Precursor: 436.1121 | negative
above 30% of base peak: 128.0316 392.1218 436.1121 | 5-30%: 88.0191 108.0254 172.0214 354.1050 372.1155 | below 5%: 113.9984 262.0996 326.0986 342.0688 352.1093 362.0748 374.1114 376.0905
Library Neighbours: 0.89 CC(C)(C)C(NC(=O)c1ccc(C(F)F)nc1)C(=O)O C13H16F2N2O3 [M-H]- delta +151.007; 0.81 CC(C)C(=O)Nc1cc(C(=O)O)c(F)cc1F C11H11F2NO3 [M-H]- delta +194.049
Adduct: [M-H]-
Candidate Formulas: C24H13F2N7 (-1.5 ppm), C26H16F5N (-2.1 ppm), C20H24ClF4NOS (-2.2 ppm), C22H22ClF2NO4 (-2.7 ppm); 125 CHNOPSFCl formulas within 5 ppm
Formula: C22H22ClF2NO4
Class: Benzenoids > Benzene and substituted derivatives > Anilides
Smiles: CC1(C)CCC(C)(C)c2c1cc(C(=O)Nc1cc(F)c(C(=O)O)c(F)c1)c(O)c2Cl
Instrument: Orbitrap ID-X, MSn scans merged into one pseudo-MS2
Collision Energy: merged NCE 20/30/40/60
